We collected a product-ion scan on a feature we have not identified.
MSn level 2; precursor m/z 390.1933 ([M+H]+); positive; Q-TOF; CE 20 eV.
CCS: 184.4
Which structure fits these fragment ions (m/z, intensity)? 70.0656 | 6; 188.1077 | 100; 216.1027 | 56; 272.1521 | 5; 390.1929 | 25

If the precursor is [M+H]+, then M = 390.1933 - 1.0073 = 389.1860 Da.
Only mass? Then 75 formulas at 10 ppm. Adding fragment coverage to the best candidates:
C17H26F3N5S -0.2 ppm, 100%
C16H29Cl2N7 -0.3 ppm, 100%
C19H24FN5O3 -0.8 ppm, 100%
C22H23N5O2 +2.2 ppm, 100%
C17H24ClN9 +4.4 ppm, 100%
Candidates C22H23N5O2 and C16H29Cl2N7 share identical fragment coverage; final call C22H23N5O2 (+2.2 ppm, RDBE 14).
Breaking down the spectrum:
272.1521 C14H18N5O+, loss of C8H6O
216.1027 C13H14NO2+, loss of C9H10N4
188.1077 C12H14NO+, loss of C10H10N4O
70.0656 C4H8N+, loss of C18H16N4O2; pyrrolinium (proline/pyrrolidine immonium)
Conclusion: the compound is O=C(Nc1cnn(Cc2ccncc2)c1)C1CCCN1C(=O)Cc1ccccc1, formula C22H23N5O2.
